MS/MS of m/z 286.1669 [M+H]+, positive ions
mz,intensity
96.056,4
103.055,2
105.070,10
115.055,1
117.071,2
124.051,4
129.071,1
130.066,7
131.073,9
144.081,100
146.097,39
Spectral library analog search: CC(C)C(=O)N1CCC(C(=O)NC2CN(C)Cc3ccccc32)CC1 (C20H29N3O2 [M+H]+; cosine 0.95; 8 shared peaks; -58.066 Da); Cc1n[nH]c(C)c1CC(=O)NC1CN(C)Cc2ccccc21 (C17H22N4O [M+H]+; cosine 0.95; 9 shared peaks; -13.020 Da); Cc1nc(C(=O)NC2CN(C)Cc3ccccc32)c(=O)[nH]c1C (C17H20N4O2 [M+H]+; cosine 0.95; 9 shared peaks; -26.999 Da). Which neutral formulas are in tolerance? C15H19N5O (+2.3 ppm), C9H21F2N5O3 (-5.7 ppm), C10H25FN3O3P (-7.5 ppm), C12H25F2NO2S (+7.8 ppm), C12H23N5OS (-9.5 ppm); 14 CHNOPSFCl formulas within 10 ppm. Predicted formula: C15H19N5O. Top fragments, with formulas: 146.097 C10H12N+, 144.081 C10H10N+, 105.070 C8H9+. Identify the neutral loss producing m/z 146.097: C5H8N4O. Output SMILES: CN1Cc2ccccc2C(NC(=O)CCc2nnc[nH]2)C1. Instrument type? Bruker timsTOF Pro 2. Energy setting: 40 eV. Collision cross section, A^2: 165.1.
